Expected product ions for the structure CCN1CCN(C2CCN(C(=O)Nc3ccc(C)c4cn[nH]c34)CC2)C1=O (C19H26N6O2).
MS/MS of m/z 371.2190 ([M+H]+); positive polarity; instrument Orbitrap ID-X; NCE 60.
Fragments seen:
strong (>30%): 84.0807 [C5H10N+] 115.0865 [C5H11N2O+] 153.1021 [C8H13N2O+]
medium (5-30%): 44.0495 [C2H6N+] 55.0542 [C4H7+] 56.0494 [C3H6N+] 67.0541 [C5H7+] 80.0493 [C5H6N+] 82.0650 [C5H8N+] 125.0708 [C6H9N2O+] 146.0712 [C8H8N3+] 174.0662 [C9H8N3O+] 181.1335 [C10H17N2O+] 196.1080 [C9H14N3O2+] 224.1395 [C11H18N3O2+]
weak (<5%): 42.0339 [C2H4N+] 87.0916 [C4H11N2+] 113.0708 [C5H9N2O+] 119.0603 [C7H7N2+] 198.1601 [C10H20N3O+]
